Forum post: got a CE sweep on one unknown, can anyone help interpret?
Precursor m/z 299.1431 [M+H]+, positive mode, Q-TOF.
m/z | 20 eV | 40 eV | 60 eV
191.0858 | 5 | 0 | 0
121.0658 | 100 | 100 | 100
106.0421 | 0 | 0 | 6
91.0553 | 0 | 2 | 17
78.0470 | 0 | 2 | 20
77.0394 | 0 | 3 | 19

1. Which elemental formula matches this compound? C14H22N2O3S
2. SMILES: COc1ccc(CNS(=O)(=O)N2CCCCC2C)cc1
